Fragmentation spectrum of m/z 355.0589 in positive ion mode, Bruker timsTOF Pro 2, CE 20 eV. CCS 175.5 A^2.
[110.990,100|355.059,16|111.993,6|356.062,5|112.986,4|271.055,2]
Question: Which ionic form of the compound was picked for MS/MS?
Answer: [M+H]+
Question: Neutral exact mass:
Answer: 354.0508
Question: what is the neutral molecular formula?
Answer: C15H15FN2O3S2
Question: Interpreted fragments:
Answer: 112.986 C5H2FS+; 110.990 C5H3OS+
Question: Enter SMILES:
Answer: O=C(c1cccs1)N1CCN(S(=O)(=O)c2ccc(F)cc2)CC1
